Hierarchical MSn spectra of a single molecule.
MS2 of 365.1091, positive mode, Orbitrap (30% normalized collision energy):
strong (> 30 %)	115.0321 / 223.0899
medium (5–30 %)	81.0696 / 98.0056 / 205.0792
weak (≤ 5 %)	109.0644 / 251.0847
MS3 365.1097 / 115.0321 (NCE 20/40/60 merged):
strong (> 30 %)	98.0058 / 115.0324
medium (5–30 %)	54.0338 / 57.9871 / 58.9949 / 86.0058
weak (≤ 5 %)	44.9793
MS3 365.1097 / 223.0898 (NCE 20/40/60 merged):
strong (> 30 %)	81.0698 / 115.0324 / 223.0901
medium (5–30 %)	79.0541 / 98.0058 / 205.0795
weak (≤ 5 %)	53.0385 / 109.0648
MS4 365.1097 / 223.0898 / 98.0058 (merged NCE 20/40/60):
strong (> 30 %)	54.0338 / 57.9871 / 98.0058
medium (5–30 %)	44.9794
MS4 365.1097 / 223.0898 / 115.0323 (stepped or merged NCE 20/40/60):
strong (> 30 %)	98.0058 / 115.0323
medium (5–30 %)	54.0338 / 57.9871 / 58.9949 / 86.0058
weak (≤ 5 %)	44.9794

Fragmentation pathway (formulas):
C16H21N4O2S2+, minus C12H14N2O2S gives C4H7N2S+
C16H21N4O2S2+, minus C5H6N2OS gives C11H15N2OS+, minus C7H11NO gives C4H4NS+
C16H21N4O2S2+, minus C5H6N2OS gives C11H15N2OS+, minus C7H8O gives C4H7N2S+
{"adduct": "[M+H]+", "formula": "C16H20N4O2S2", "name": "(1r,4r)-N1,N4-bis[(1,3-thiazol-2-yl)methyl]cyclohexane-1,4-dicarboxamide", "smiles": "O=C(NCc1nccs1)C1CCC(C(=O)NCc2nccs2)CC1"}
